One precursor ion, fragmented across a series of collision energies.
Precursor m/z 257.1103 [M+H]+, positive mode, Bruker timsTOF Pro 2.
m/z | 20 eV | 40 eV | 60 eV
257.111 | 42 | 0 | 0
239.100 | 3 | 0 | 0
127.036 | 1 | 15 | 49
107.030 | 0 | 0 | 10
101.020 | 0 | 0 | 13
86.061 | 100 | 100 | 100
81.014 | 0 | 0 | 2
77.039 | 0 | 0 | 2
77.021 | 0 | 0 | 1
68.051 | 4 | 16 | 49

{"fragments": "127.036 C7H5F2+; 86.061 C4H8NO+; 68.051 C4H6N+", "formula": "C12H14F2N2O2", "smiles": "c1(F)cc(F)cc(CNC(=O)C2CC(O)CN2)c1"}
